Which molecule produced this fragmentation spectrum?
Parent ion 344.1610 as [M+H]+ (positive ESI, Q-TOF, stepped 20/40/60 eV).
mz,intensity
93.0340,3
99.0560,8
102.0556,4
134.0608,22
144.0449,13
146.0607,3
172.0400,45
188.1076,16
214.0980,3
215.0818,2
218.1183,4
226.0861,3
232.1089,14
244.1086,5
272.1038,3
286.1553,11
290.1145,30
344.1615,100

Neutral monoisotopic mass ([M+H]+): 344.1610 - 1.0073 = 343.1537 Da
Candidate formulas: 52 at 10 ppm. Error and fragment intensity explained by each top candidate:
C9H23FN7O4P +1.2 ppm, 67%
C18H21N3O4 +1.5 ppm, 93%
C13H22ClN7O2 +4.0 ppm, 60%
C12H22N7O3P +4.5 ppm, 59%
C11H18FN9O3 +6.0 ppm, 60%
Record: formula C18H21N3O4; mass accuracy +1.5 ppm; RDBE 10; chosen by fragment support.
Peak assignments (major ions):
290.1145 C14H16N3O4+, loss of C4H6
286.1553 C16H20N3O2+, loss of C2H2O2
232.1089 C12H14N3O2+, loss of C6H8O2
172.0400 C10H6NO2+, loss of C8H16N2O2
144.0449 C9H6NO+, loss of C9H16N2O3
134.0608 C8H8NO+, loss of C10H14N2O3
99.0560 C4H7N2O+, loss of C14H15NO3
Bond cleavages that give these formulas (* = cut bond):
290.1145 *OCC(=O)N1CCNC(=O)C1Cc1nc2ccccc2o1
232.1089 *N1CCNC(=O)C1Cc1nc2ccccc2o1
172.0400 *C(=O)C(*)Cc1nc2ccccc2o1
144.0449 *C(*)Cc1nc2ccccc2o1
In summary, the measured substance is O=C1NCCN(C(=O)COCC2CC2)C1Cc1nc2ccccc2o1, of composition C18H21N3O4.
